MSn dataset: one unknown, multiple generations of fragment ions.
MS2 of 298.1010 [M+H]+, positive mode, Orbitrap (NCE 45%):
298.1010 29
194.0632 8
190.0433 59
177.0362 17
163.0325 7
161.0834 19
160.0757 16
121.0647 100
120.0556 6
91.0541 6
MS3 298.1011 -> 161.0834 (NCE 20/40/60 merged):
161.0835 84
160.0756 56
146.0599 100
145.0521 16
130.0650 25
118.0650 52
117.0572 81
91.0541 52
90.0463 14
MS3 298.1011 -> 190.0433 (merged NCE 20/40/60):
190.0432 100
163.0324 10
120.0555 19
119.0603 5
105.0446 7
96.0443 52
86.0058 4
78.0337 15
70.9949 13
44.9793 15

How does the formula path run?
C16H16N3OS+ -(C7H8O)-> C9H8N3S+
Question: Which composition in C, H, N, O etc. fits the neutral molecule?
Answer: C16H15N3OS
Question: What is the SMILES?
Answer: COc1cccc(Cc2csc(Nc3ccccn3)n2)c1
